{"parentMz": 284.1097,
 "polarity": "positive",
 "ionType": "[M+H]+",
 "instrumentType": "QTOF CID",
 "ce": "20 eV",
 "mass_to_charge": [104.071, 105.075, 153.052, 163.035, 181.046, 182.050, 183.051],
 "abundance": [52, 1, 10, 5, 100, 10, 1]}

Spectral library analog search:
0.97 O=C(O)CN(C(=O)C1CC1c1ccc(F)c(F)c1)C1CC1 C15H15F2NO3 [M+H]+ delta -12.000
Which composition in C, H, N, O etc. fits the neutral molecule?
C14H15F2NO3
What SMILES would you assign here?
CCN(CC(=O)O)C(=O)C1CC1c1ccc(F)c(F)c1
